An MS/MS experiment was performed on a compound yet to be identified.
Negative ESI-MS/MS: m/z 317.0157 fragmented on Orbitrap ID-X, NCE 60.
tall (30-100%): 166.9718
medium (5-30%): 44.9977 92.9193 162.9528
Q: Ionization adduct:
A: [M-H]-
Q: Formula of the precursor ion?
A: C15H10ClN2O2S-
Q: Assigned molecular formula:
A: C15H11ClN2O2S
Q: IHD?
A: 11
Q: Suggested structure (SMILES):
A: CC(=NNC(=O)c1sc2ccccc2c1Cl)c1ccco1
